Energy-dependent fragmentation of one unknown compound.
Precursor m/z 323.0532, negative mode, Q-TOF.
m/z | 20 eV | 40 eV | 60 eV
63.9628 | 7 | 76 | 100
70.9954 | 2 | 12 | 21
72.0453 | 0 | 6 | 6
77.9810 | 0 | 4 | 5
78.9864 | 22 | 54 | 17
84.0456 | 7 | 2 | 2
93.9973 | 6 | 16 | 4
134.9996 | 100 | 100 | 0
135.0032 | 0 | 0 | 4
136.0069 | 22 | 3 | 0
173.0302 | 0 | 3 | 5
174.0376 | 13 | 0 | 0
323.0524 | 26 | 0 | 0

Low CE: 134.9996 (C3H5NO3S-) most intense. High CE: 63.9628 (O2S-) most intense.
ADDUCT	[M-H]-
FRAGMENTS	174.0376 C10H8NS-; 136.0069 C3H6NO3S-; 134.9996 C3H5NO3S-; 93.9973 CH4NO2S-; 78.9864 CH3O2S-; 63.9628 O2S-
FORMULA	C14H16N2O3S2
NAME	N-methyl-2-[(4-methyl-2-phenyl-1,3-thiazol-5-yl)methanesulfonyl]acetamide
SMILES	c1(CS(=O)(=O)CC(=O)NC)sc(-c2ccccc2)nc1C
